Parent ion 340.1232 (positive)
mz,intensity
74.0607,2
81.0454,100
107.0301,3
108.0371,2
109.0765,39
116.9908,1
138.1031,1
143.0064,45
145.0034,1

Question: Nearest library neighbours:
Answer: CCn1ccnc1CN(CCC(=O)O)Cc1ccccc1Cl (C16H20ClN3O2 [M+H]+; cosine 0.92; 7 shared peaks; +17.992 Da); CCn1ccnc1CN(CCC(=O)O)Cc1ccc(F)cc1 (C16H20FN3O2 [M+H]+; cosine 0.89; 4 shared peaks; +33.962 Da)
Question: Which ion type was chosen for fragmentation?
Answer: [M+H]+
Question: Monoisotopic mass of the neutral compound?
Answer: 339.1150
Question: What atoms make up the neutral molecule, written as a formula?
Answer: C16H19ClFN3O2
Question: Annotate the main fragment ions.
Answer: 143.0064 C7H5ClF+; 109.0765 C6H9N2+; 107.0301 C7H4F+
Question: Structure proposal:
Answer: CCn1cc(CN(CCO)C(=O)Cc2c(F)cccc2Cl)cn1
Question: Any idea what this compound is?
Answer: 2-(2-chloro-6-fluorophenyl)-N-[(1-ethyl-1H-pyrazol-4-yl)methyl]-N-(2-hydroxyethyl)acetamide
Question: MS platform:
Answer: Bruker timsTOF Pro 2
Question: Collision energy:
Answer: 60 eV
Question: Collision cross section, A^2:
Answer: 176.5
